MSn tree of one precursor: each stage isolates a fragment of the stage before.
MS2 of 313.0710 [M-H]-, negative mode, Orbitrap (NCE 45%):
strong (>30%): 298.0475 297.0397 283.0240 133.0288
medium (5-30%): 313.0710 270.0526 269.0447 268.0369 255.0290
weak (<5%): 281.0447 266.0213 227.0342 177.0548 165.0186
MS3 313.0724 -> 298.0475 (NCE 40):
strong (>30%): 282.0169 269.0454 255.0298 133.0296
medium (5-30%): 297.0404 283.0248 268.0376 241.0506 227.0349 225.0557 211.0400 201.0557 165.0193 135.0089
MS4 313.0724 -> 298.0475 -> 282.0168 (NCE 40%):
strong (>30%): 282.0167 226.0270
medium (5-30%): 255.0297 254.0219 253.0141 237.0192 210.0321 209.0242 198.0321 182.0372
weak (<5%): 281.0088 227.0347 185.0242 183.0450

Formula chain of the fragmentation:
C17H13O6- -(CH3)-> C16H10O6- -(CH4)-> C15H6O6-
Neutral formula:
C17H14O6
Chemical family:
Phenylpropanoids and polyketides > Flavonoids
Elucidated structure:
COc1cc(OC)c2c(=O)cc(-c3ccc(O)c(O)c3)oc2c1
Best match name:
5,7-Dimethoxyluteolin
